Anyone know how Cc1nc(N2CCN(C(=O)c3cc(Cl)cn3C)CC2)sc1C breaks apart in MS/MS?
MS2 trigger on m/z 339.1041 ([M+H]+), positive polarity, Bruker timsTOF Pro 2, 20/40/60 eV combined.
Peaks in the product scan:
m/z;Abund
78.034;104
87.000;101
114.011;154
142.006;1000
224.086;155
339.105;404
Ion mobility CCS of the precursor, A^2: 183.9
